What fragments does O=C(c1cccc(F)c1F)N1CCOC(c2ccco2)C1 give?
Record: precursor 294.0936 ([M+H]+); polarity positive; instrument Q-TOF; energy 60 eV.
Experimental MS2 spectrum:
#m/e  norm. int.
63.024  0.02
93.014  0.03
94.065  0.02
113.020  1.00
122.060  0.02
141.019  0.67
164.044  0.07
